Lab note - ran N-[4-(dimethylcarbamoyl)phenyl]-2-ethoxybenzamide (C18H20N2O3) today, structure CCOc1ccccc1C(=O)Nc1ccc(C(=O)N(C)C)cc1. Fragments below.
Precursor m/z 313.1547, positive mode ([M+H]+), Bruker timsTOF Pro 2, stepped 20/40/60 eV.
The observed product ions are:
Strong, above 30% of base peak | 313.155 [C18H21N2O3+], 149.060 [C9H9O2+], 121.065 [C8H9O+], 121.029 [C7H5O2+]
Medium, 5-30% | 268.097 [C16H14NO3+], 131.050 [C9H7O+], 120.045 [C7H6NO+], 103.055 [C8H7+], 93.070 [C7H9+], 93.034 [C6H5O+], 91.054 [C7H7+], 77.038 [C6H5+], 72.044 [C3H6NO+], 65.039 [C5H5+]
Weak, below 5% | 165.102 [C9H13N2O+], 146.024 [C8H4NO2+]
CCS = 180.0
